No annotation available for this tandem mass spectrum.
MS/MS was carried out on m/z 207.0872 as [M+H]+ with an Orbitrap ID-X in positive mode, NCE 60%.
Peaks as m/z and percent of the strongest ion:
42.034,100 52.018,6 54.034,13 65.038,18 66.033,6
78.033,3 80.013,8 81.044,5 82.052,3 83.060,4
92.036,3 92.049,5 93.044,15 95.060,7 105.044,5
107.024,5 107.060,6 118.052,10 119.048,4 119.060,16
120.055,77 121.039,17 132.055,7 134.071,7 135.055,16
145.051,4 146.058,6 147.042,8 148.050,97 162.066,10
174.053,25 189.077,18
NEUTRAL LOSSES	H2O (water) to 189.077
FORMULA	C9H10N4O2
SMILES	Cn1cc(-c2nn(C)cc2C(=O)O)cn1
